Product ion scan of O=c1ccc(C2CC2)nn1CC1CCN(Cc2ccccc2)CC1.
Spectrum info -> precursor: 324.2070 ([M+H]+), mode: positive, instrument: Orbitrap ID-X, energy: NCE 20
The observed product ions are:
over 30%: 324.207
5 to 30%: 188.143
